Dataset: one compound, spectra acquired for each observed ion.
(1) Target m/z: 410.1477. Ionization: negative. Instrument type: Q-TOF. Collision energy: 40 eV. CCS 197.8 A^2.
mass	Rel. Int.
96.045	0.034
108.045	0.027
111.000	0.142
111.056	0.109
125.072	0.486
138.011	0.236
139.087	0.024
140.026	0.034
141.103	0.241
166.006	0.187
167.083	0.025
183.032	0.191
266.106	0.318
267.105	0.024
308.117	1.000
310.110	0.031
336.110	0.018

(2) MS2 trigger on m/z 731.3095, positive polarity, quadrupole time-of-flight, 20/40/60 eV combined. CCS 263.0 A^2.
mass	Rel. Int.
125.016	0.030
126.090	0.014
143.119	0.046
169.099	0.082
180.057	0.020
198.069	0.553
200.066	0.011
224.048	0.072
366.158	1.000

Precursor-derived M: 365.1495 from 410.1477 as [M+HCOO]-, 365.1511 from 731.3095 as [2M+H]+.
FORMULA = C18H24ClN3O3
FRAGMENTS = from the [M+HCOO]- precursor, 308.117 C15H19ClN3O2-, 266.106 C13H17ClN3O-, 141.103 C7H13N2O-, 138.011 C7H5ClN-, 125.072 C6H9N2O-
SMILES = CC(=O)N1CCC(NC(=O)N2CCC(O)C2c2ccc(Cl)cc2)CC1
